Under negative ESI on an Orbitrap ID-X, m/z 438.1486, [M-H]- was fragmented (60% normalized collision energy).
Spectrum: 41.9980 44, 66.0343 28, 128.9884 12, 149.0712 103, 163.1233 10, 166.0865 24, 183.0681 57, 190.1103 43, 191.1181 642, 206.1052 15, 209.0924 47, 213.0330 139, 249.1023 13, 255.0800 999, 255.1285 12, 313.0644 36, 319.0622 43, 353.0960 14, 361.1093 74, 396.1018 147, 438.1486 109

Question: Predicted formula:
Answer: C23H25N3O4S
Question: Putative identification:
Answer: 1-OXO-N-(4-PHENOXYPHENYL)-2-(PROPAN-2-YL)-1H,2H,3H,4H,5H-PYRROLO[1,2-A][1,4]DIAZEPINE-8-SULFONAMIDE
Question: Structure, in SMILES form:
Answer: CC(C)N1CCCn2cc(S(=O)(=O)Nc3ccc(Oc4ccccc4)cc3)cc2C1=O
